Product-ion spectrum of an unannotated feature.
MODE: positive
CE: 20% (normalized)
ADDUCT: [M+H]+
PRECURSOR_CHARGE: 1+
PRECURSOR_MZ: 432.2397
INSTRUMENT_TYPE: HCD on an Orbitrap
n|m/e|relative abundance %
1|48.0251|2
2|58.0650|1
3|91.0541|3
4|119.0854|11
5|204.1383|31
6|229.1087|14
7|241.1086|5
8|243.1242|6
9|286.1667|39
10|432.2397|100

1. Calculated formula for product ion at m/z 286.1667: C15H20N5O+
2. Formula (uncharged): C25H29N5O2
3. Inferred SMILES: CCC(C(=O)N1CCCN(c2ncccc2-c2nc(C3CC3)no2)CC1)c1ccccc1
4. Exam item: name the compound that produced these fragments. 1-{4-[3-(3-CYCLOPROPYL-1,2,4-OXADIAZOL-5-YL)PYRIDIN-2-YL]-1,4-DIAZEPAN-1-YL}-2-PHENYLBUTAN-1-ONE
